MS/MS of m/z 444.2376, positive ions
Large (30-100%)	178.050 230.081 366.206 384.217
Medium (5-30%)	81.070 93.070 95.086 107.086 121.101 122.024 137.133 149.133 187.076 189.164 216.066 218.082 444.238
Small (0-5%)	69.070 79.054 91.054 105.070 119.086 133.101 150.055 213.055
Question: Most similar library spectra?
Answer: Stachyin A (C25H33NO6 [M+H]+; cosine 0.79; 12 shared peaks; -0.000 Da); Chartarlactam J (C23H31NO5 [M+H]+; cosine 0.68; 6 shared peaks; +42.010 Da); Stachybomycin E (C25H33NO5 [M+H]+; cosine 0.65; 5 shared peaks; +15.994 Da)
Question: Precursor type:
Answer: [M+H]+
Question: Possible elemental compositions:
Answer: C15H31F2N7O6 (-0.1 ppm), C25H33NO6 (-1.0 ppm), C20H42ClNO3S2 (+1.9 ppm), C19H42NO4PS2 (+2.3 ppm), C18H30F5N5O2 (-3.7 ppm); 47 CHNOPSFCl formulas within 5 ppm
Question: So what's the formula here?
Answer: C25H33NO6
Question: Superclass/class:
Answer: Isoindoles and derivatives / Isoindoles
Question: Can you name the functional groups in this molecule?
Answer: ester, lactam, phenol, alcohol, benzene ring
Question: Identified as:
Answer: Chartarlactam K
Question: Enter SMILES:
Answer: CC(=O)OC1C(O)CC2(C)C(CCC(C)C23Cc2c(O)cc4c(c2O3)CNC4=O)C1(C)C
Question: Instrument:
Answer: Orbitrap ID-X, MSn scans merged into one pseudo-MS2
Question: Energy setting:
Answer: NCE 15/20/40/60 merged
